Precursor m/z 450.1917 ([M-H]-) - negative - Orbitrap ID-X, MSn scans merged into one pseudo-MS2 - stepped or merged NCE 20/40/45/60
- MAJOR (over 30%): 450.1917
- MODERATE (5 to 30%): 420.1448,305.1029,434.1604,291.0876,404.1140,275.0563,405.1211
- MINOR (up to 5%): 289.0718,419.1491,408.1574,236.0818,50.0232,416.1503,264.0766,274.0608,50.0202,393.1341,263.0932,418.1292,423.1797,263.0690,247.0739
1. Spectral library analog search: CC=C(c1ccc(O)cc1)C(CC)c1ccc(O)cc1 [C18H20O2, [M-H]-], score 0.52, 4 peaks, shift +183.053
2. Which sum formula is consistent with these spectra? C27H25N5O2
3. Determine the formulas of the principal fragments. 434.1604 C26H20N5O2-; 420.1448 C25H18N5O2-; 305.1029 C17H13N4O2-
4. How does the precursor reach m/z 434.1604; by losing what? CH4
5. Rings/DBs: 18
6. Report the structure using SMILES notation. COc1ccc2c(Nc3cc(NC(=O)c4cccc(C(C)(C)C#N)c4)ccc3C)ncnc2c1
